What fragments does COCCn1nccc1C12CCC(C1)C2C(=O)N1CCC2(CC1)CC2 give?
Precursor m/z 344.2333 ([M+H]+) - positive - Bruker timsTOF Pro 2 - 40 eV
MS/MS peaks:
#mass	Relative intensity	Annotation
112.1126	46	C7H14N+
119.0611	10	C7H7N2+
131.0665	7
133.0765	20	C8H9N2+
145.0773	7	C9H9N2+
147.0926	9	C9H11N2+
157.0771	11	C10H9N2+
158.0840	6	C10H10N2+
159.0927	25	C10H11N2+
173.1083	24	C11H13N2+
175.0878	16	C10H11N2O+
191.1189	32	C11H15N2O+
201.1030	65	C12H13N2O+
203.1188	7	C12H15N2O+
205.1345	25	C12H17N2O+
233.1292	100	C13H17N2O2+
312.2070	7	C19H26N3O+
344.2346	19	C20H30N3O2+
Ion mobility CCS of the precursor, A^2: 186.4
